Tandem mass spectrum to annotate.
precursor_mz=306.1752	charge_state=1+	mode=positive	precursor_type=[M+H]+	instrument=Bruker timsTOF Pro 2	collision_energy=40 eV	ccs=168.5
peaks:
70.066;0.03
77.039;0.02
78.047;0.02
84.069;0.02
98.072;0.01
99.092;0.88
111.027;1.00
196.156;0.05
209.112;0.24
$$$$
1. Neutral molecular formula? C15H23N5S
2. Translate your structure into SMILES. Cc1nnc(CN2CCN(C(C)c3ccsc3)CC2)n1C
